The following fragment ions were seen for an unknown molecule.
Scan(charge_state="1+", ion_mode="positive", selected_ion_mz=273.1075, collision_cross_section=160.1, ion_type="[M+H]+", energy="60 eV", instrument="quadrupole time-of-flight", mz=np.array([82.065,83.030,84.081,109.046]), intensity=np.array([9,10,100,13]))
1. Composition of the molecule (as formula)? C12H17FN2O2S
2. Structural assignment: Cc1c(F)cccc1S(=O)(=O)NC1CCCNC1
